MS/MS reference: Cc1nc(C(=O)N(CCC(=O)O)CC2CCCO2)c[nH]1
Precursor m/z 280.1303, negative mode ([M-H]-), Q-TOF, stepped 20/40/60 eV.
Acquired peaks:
| m/z | rel. int. [%] |
| :-: | :-: |
| 81.047 | 24 |
| 124.051 | 5 |
| 208.109 | 100 |
Ion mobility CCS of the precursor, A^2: 166.0
